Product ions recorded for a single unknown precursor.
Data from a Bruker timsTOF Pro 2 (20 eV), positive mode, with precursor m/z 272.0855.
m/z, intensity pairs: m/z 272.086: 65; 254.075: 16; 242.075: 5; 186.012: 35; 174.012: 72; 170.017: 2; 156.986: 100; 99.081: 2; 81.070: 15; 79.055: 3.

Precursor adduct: [M+H]+
Top-ranked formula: C13H15ClFNO2
SMILES: c1(Cl)ccc(C(=O)NCCC2CCCO2)c(F)c1
